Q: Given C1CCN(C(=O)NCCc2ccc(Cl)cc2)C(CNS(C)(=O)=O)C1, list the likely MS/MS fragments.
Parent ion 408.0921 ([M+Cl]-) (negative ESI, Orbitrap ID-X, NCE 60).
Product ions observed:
strong (>30%): 191.0860 [C7H15N2O2S-]
medium (5-30%): 78.9855 [CH3O2S-] 91.9809 [CH2NO2S-]
weak (<5%): 63.9621 [O2S-] 64.9699 [HO2S-] 93.9965 [CH4NO2S-] 124.0564
